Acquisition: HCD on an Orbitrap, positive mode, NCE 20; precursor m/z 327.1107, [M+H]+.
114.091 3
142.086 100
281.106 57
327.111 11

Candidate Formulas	C15H19ClN2O4 (+0.3 ppm), C10H16F2N4O6 (-1.1 ppm), C16H14F4N2O (-2.5 ppm), C11H20FN2O6P (-2.7 ppm), C11H17F3N4O2S (+3.0 ppm); 30 CHNOPSFCl formulas within 5 ppm
Formula	C15H19ClN2O4
Fragments	281.106 C14H18ClN2O2+, 142.086 C7H12NO2+, 114.091 C6H12NO+
Smiles	C1CN(CC(=O)Nc2ccc(OC)c(Cl)c2)C(C)(C(=O)O)C1
